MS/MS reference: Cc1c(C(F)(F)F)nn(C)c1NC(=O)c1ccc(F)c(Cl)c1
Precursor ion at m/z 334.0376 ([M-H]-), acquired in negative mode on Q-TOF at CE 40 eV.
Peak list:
large (> 30 %) | 128.991 [C6H3ClF-]; 204.039 [C7H5F3N3O-]; 334.039 [C13H9ClF4N3O-]
medium (5–30 %) | 174.029 [C6H3F3N3-]; 176.044 [C6H5F3N3-]; 189.015; 190.023 [C6H3F3N3O-]; 316.029 [C13H7ClF4N3-]
small (≤ 5 %) | 134.035; 184.034; 210.035; 230.042; 250.018 [C11H6ClFN3O-]
Collision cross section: 169.2
